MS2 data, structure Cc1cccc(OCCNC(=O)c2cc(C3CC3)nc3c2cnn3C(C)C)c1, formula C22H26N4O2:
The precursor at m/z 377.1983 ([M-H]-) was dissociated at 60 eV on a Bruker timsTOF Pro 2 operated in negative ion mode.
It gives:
92.027:6 106.042:5 107.050:100
CCS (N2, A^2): 206.3
